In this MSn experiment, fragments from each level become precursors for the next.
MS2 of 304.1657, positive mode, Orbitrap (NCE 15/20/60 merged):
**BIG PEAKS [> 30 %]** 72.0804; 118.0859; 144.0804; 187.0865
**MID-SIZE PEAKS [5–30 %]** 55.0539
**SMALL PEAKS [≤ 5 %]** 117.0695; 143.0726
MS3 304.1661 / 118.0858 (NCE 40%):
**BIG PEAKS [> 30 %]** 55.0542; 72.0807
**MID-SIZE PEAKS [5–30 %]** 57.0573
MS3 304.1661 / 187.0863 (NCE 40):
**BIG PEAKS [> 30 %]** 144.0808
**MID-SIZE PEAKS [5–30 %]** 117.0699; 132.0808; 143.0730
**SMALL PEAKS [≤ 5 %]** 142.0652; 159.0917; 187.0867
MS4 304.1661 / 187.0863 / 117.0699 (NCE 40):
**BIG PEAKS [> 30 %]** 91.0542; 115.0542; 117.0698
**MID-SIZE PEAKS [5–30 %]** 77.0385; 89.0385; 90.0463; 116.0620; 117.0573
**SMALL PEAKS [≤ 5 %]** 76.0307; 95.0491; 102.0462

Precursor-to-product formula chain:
C16H22N3O3+, minus C11H10N2O gives C5H12NO2+
C16H22N3O3+, minus C5H11NO2 gives C11H11N2O+
Question: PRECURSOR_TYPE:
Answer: [M+H]+
Question: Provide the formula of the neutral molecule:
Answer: C16H21N3O3
Question: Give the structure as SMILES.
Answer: c1cccc2c(CCNC(=O)NC(C(=O)O)C(C)C)c[nH]c12
